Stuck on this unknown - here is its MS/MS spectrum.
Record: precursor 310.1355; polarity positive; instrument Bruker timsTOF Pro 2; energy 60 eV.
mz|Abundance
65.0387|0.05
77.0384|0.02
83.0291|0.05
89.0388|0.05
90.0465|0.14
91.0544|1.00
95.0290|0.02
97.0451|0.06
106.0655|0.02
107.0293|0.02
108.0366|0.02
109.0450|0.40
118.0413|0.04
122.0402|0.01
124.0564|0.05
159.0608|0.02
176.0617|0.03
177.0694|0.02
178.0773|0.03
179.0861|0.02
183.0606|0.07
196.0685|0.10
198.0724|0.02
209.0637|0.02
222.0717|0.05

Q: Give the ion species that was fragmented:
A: [M+H]+
Q: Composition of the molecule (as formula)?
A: C18H16FN3O
Q: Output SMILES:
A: O=C(NCc1ccc(F)cc1)c1ccc(Cn2ccnc2)cc1
